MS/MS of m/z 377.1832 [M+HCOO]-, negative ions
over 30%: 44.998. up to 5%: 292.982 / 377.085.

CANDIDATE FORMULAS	C17H24N4O3 (+0.5 ppm), C15H26F2N4S (+1.1 ppm), C14H25FN4O4 (-3.0 ppm); 14 CHNOPSFCl formulas within 5 ppm
FORMULA	C17H24N4O3
PRECURSOR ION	C18H25N4O5-
RDBE	8
SMILES	O=C(NC1CCC(O)CC1)N1CCN(C(=O)c2ccccn2)CC1
INSTRUMENT	Orbitrap ID-X
COLLISION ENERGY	merged NCE 15/20/60
